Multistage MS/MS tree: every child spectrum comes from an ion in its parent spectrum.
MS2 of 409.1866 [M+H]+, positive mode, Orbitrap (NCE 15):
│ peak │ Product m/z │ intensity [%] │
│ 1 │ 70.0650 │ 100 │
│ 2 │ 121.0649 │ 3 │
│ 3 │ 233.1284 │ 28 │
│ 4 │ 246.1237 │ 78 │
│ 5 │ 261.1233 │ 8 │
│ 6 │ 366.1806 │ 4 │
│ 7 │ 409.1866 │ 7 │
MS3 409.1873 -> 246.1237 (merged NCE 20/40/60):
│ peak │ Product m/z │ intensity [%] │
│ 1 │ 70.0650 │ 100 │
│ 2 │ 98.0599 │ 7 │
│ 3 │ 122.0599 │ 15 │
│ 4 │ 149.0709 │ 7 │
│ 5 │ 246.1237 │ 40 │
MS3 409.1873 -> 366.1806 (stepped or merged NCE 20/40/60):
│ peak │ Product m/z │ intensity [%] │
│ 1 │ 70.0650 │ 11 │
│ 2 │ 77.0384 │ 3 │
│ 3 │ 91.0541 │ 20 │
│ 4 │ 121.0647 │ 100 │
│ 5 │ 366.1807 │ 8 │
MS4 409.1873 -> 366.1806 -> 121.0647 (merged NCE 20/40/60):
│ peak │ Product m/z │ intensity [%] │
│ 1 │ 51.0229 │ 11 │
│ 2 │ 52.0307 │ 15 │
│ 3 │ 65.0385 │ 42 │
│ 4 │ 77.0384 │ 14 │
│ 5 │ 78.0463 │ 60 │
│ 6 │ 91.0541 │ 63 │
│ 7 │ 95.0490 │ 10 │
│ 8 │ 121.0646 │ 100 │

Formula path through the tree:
C22H25N4O4+ -(C9H9NO2)-> C13H16N3O2+
C22H25N4O4+ -(CHNO)-> C21H24N3O3+ -(C13H15N3O2)-> C8H9O+
Formula: C22H24N4O4
Smiles: COc1ccc(-c2noc(C3CCCN3C(=O)NCc3cccc(OC)c3)n2)cc1
Name: 2-[3-(4-METHOXYPHENYL)-1,2,4-OXADIAZOL-5-YL]-N-[(3-METHOXYPHENYL)METHYL]PYRROLIDINE-1-CARBOXAMIDE
